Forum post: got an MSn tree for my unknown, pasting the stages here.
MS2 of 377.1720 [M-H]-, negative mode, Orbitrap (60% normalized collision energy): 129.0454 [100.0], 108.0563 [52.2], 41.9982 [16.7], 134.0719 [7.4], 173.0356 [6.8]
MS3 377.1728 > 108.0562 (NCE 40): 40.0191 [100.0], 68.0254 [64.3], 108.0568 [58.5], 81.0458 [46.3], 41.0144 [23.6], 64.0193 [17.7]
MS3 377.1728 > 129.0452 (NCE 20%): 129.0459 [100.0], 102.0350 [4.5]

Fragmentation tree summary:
C20H21N6O2- -(C15H15N3O2)-> C5H6N3-
C20H21N6O2- -(C12H16N4O2)-> C8H5N2-
formula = C20H22N6O2
smiles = COC1CC(CNC(=O)c2cnc3cnccc3c2)N(c2cc(C)ncn2)C1
